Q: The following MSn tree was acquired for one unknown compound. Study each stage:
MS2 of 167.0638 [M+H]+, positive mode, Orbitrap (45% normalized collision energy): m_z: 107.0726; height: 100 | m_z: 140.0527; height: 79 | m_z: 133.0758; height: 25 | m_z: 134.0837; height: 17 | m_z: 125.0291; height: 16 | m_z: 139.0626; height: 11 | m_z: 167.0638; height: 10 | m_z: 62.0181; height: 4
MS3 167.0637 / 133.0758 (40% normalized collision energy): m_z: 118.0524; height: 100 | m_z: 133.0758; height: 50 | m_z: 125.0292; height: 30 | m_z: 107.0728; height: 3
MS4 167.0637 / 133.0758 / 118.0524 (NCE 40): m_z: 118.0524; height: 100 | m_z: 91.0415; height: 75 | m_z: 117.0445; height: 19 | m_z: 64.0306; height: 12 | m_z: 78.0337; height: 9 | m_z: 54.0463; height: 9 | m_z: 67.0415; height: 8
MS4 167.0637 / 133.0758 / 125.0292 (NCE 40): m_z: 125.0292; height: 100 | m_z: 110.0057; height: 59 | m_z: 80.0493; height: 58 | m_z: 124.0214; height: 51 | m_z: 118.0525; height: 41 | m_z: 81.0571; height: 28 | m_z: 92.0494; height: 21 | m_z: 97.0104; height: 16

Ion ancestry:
C8H11N2S+, minus H2S gives C8H9N2+, minus CH3 gives C7H6N2+
Question: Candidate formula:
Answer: C8H10N2S
Question: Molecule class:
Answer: Pyridines and derivatives
Question: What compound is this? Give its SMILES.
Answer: SC(=N)c1ccnc(CC)c1
Question: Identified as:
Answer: ethionamide
